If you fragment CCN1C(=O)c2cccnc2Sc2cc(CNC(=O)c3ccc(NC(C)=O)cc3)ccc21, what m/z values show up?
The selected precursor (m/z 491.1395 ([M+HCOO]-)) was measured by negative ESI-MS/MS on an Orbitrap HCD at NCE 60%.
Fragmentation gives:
41.9980 18; 92.0499 70; 94.9802 18; 133.0526 24;
134.0483 18; 134.0604 100; 161.0347 19; 177.0661 22;
226.0197 20; 255.0587 14; 413.1612 20; 445.1335 19
